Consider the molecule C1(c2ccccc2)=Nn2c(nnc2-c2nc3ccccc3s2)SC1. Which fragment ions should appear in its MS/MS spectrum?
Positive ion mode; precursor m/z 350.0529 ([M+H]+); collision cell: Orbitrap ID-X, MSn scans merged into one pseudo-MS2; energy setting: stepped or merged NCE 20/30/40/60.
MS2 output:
mz:
65.038, 68.979, 75.023, 81.987, 102.034, 108.003, 109.011, 130.040, 134.006, 160.009, 161.017, 177.978, 188.028, 219.005, 247.011, 350.052
Relative intensity:
28, 7, 6, 5, 6, 13, 32, 12, 8, 35, 100, 31, 25, 6, 62, 83
annotation:
-, -, C6H3+, -, C7H4N+, -, -, -, C7H4NS+, -, -, -, -, -, C10H7N4S2+, C17H12N5S2+
